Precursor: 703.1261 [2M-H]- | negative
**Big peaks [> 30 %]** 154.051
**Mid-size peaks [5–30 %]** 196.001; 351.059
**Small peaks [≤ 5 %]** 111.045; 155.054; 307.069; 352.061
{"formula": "C14H16N4O3S2", "precursor_ion": "C28H31N8O6S4-", "fragments": "196.001 C7H6N3S2-; 154.051 C7H8NO3-", "smiles": "c1(-c2sccc2C)nsc(NC(=O)NC2CCC(C(=O)O)C2)n1", "instrument": "Bruker timsTOF Pro 2", "collision_energy": "40 eV", "ccs": "262.9"}
